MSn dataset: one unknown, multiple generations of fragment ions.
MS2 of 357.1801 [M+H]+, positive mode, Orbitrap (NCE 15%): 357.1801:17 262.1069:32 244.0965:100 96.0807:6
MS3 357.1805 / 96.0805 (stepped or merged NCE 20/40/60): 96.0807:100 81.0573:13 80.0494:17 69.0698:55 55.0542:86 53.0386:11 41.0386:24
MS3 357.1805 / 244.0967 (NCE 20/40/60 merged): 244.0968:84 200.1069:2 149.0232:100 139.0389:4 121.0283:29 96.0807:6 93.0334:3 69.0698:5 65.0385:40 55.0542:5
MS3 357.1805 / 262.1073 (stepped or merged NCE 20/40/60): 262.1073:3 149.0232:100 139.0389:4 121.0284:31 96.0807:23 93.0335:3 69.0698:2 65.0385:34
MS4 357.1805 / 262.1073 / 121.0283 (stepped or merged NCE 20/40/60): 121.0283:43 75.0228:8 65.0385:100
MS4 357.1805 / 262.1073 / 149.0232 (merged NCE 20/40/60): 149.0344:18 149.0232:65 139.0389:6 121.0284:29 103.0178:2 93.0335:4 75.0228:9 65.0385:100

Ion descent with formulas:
C20H25N2O4+, minus C14H15NO4 gives C6H10N+
C20H25N2O4+, minus C6H11NO gives C14H14NO3+
- Elemental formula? C20H24N2O4
- Class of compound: Benzene and substituted derivatives / Benzoic acids and derivatives
- SMILES: O=C1CCCCCN1C(=O)c1cccc(C(=O)N2CCCCCC2=O)c1
